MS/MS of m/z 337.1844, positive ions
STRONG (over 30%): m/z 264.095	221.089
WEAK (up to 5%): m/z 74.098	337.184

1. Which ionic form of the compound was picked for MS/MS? [M+H]+
2. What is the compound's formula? C17H22F2N4O
3. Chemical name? 1-{2-[1-(difluoromethyl)-1H-imidazol-2-yl]-1-phenylethyl}-3,3-diethylurea
4. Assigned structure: CCN(CC)C(=O)NC(Cc1nccn1C(F)F)c1ccccc1
5. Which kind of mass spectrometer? Bruker timsTOF Pro 2
6. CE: 20 eV
7. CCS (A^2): 178.8
